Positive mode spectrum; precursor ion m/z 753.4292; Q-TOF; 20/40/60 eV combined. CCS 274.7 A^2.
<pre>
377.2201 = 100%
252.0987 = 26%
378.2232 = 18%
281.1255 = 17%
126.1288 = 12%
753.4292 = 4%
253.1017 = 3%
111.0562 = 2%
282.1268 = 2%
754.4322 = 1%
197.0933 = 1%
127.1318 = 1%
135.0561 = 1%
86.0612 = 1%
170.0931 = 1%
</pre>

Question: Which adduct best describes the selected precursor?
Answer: [2M+H]+
Question: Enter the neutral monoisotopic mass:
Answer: 376.2111
Question: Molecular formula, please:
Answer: C19H28N4O4
Question: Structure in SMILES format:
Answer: N1(C(=O)C2CC(=O)N(C3CCC(C)CC3)C2)CC(O)CC1c1nnc(C)o1
